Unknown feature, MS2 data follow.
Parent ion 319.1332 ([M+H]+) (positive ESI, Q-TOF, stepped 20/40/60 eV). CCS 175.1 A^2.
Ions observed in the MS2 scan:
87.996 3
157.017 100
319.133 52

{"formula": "C16H19ClN4O", "groups": "amide; pyridine; pyrrolidine; pyrazole; aryl chloride", "smiles": "Cc1ccncc1C1CCN(C(=O)c2nn(C)c(C)c2Cl)C1"}
